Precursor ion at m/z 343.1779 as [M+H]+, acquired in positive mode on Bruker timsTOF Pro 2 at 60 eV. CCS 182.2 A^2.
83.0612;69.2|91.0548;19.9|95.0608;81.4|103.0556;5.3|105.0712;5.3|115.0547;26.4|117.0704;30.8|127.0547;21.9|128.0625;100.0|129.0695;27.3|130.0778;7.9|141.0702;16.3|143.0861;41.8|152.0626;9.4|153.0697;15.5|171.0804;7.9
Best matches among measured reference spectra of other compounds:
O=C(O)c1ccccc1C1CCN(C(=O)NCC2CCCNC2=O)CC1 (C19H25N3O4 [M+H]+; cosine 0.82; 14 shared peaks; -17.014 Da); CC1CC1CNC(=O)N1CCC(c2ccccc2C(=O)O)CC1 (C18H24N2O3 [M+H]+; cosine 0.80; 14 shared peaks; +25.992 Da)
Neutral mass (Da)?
342.1692
Which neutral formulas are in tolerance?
C15H31FO3S2 (+2.2 ppm), C18H22N4O3 (+4.2 ppm), C16H32Cl2O3 (-6.5 ppm), C12H23N8O2P (+7.2 ppm); 46 CHNOPSFCl formulas within 10 ppm
Assigned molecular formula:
C18H22N4O3
Peak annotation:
143.0861 C11H11+, 128.0625 C10H8+, 117.0704 C9H9+, 95.0608 C5H7N2+, 83.0612 C4H7N2+
Deduced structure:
Cn1cc(CNC(=O)N2CCC(c3ccccc3C(=O)O)CC2)cn1
